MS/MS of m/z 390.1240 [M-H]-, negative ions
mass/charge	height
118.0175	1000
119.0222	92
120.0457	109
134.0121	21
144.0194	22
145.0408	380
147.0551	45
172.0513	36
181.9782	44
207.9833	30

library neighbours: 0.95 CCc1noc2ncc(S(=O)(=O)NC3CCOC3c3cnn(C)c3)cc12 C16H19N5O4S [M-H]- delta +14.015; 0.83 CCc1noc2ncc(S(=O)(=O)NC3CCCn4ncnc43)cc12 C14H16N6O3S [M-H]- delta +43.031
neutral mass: 391.1314
candidate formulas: C17H21N5O4S (-0.4 ppm), C11H20F3N5O7 (-0.5 ppm), C16H23ClFN3O5 (+0.6 ppm), C13H28F2N3O2PS2 (-4.1 ppm); 125 CHNOPSFCl formulas within 10 ppm
formula: C17H21N5O4S
fragments: 147.0551 C8H7N2O-, 145.0408 C8H5N2O-, 120.0457 C7H6NO-
smiles: C(C)n1cc(C2OCCC2NS(=O)(=O)c2cnc3onc(CC)c3c2)cn1
instrument: Bruker timsTOF Pro 2
collision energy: 60 eV
ccs: 188.2
